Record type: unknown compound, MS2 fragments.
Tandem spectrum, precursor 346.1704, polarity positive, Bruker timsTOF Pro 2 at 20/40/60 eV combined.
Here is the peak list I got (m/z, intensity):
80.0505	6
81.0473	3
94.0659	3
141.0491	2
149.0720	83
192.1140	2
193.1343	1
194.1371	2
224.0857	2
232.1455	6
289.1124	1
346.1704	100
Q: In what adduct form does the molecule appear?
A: [M+H]+
Q: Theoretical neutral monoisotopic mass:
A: 345.1623
Q: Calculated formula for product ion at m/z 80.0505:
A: C5H6N+
Q: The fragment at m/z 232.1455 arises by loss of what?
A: C4H6N2S
Q: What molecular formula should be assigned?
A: C17H23N5OS
Q: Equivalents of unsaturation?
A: 9
Q: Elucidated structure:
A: c1(C(=O)N2CCN(c3nc(C)cs3)C(C)C2)cc(C2CC2)nn1C
